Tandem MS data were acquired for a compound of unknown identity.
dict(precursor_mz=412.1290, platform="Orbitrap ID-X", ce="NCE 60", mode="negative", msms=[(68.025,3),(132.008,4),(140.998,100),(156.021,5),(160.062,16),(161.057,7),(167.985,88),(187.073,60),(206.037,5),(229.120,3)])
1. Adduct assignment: [M-H]-
2. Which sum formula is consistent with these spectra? C19H20ClN7O2
3. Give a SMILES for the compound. COc1ccc(Cl)cc1NC(=O)C1CCCN(c2cc(-n3cncn3)ncn2)C1
